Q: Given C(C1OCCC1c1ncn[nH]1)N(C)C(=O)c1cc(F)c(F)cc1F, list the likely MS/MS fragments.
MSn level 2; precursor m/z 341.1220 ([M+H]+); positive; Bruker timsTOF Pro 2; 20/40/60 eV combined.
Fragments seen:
- abundant, above 30% of base peak: 122.072	152.082	159.006	341.122
- less abundant, 5-30%: 82.040	108.056	110.072	124.088	131.011	134.072
- low abundance, below 5%: 78.034	81.014	83.049	95.061	96.056	107.048	165.112	190.047	202.049
Collision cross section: 174.4
